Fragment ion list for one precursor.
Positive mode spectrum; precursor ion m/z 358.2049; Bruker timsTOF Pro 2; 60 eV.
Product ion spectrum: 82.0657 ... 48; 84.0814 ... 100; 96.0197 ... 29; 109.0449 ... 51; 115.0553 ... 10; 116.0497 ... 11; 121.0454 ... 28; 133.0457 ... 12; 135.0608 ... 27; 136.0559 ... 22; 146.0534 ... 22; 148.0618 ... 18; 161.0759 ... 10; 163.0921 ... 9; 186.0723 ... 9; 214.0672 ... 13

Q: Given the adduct [M+H]+, what is the neutral mass? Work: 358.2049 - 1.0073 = 357.1976 Da.
There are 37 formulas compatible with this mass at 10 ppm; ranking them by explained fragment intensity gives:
C19H24FN5O +3.2 ppm, 100%
C16H25F2N5O2 0.0 ppm, 95%
C16H28FN5OS -6.3 ppm, 95%
C17H29FN3O2P -1.5 ppm, 90%
C18H29ClFN3O -1.9 ppm, 75%
best_formula=C19H24FN5O ppm_error=+3.2 rdbe=10
Peak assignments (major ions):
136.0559 C8H7FN+, loss of C11H18N4O
135.0608 C9H8F+, loss of C10H17N5O
121.0454 C8H6F+, loss of C11H19N5O
109.0449 C7H6F+, loss of C12H19N5O; fluorobenzyl
96.0197 C3H2N3O+, loss of C16H23FN2
84.0814 C5H10N+, loss of C14H15FN4O; tetrahydropyridinium (piperidine type)
82.0657 C5H8N+, loss of C14H17FN4O
Annotation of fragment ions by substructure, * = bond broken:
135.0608 *C(C)C(*)c1cccc(F)c1
109.0449 *C(*)c1cccc(F)c1
96.0197 *C(=O)c1cn(*)nn1
84.0814 *C1CCNCC1
Answer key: 4-{4-[2-(3-fluorophenyl)-3-methylpyrrolidine-1-carbonyl]-1H-1,2,3-triazol-1-yl}piperidine (C19H24FN5O); SMILES CC1CCN(C(=O)c2cn(C3CCNCC3)nn2)C1c1cccc(F)c1
